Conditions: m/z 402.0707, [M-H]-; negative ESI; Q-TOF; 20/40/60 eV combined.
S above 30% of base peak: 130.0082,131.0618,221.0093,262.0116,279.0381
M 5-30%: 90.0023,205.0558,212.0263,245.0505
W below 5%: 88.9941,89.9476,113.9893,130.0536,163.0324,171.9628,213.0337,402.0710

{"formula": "C17H17N5O3S2", "groups": "amide; imide; aniline nitrogen; urea; thioether; benzene ring; furan", "smiles": "Cc1ccc(Nc2nnc(SCC(=O)NC(=O)NCc3ccco3)s2)cc1", "name": "1-[(furan-2-yl)methyl]-3-[2-({5-[(4-methylphenyl)amino]-1,3,4-thiadiazol-2-yl}sulfanyl)acetyl]urea"}
